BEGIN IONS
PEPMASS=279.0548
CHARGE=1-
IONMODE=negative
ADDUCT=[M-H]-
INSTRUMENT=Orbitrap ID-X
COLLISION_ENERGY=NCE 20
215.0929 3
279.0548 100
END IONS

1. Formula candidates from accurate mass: C7H16F3N2O2PS (-0.5 ppm), C12H13N2O4P (+2.8 ppm), C11H12N4O3S (-3.3 ppm); 21 CHNOPSFCl formulas within 5 ppm
2. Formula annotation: C11H12N4O3S
3. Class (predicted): Benzenesulfonamides
4. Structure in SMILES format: COc1cc(NS(=O)(=O)c2ccc(N)cc2)ncn1
5. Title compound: sulfamonomethoxine
